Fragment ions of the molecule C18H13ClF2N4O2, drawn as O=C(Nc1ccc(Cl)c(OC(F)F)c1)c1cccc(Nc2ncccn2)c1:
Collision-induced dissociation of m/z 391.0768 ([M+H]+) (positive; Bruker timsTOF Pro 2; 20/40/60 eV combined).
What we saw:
strong (>30%): 170.0719 198.0668 391.0772 [C18H14ClF2N4O2+]
medium (5-30%): 143.0608 172.0867 [C10H10N3+] 287.0932 [C17H11N4O+] 305.0587 [C17H10ClN4+] 323.0689 [C17H12ClN4O+] 351.0646 [C18H12ClN4O2+] 371.0705 [C18H13ClFN4O2+]
weak (<5%): 92.0495 [C6H6N+] 144.0588 192.0029 [C7H5ClF2NO+] 253.0169 260.0819 270.0437 306.0509
CCS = 181.7
